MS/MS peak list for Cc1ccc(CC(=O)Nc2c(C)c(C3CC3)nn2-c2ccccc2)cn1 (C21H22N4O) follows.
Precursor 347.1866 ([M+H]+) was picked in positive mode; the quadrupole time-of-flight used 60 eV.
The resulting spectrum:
77.039(912),94.065(334),106.066(999),107.073(547),118.065(349),130.066(667),132.068(645),134.061(522)
Ion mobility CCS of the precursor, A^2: 185.7
